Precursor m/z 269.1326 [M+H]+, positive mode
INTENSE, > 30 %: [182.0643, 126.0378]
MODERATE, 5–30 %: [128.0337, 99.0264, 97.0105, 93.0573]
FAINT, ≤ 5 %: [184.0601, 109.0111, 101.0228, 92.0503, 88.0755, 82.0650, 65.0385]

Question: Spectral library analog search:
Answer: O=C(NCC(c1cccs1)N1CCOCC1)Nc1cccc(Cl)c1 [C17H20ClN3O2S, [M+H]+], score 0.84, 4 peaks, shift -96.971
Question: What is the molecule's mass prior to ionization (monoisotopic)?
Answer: 268.1245
Question: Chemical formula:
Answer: C13H20N2O2S
Question: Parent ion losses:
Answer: C4H9NO (morpholine) to 182.0643
Question: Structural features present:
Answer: amide; tertiary amine; morpholine; thiophene
Question: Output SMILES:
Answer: CCC(=O)NCC(c1cccs1)N1CCOCC1
Question: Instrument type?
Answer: Bruker timsTOF Pro 2
Question: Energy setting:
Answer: 20/40/60 eV combined
Question: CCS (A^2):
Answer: 156.5
